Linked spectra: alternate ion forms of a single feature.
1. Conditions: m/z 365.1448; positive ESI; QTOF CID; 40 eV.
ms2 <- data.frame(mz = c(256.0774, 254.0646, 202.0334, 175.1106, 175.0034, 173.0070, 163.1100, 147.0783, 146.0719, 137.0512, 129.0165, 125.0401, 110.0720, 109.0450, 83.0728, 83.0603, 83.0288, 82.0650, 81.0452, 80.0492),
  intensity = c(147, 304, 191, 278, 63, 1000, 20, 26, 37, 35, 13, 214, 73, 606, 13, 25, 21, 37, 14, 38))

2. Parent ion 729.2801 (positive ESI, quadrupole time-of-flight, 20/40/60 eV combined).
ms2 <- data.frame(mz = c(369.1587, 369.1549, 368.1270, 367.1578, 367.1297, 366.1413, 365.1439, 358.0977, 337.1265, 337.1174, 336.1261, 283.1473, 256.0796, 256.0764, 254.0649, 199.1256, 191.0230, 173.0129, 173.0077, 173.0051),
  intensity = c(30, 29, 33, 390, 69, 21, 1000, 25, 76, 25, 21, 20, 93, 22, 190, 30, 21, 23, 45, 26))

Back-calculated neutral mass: 364.1375 from 365.1448 as [M+H]+, 364.1364 from 729.2801 as [2M+H]+.
Q: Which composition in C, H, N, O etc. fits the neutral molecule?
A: C17H21FN4O2S
Q: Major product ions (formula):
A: from the [2M+H]+ precursor, 365.1439 C17H22FN4O2S+; 254.0649 C12H13FNO2S+
Q: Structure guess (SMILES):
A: C1CN(S(=O)(=O)c2cccc(C)c2F)CCC1n1ncc2c1CNC2
Q: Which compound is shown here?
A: 1-(2-fluoro-3-methylbenzenesulfonyl)-4-{1H,4H,5H,6H-pyrrolo[3,4-c]pyrazol-1-yl}piperidine
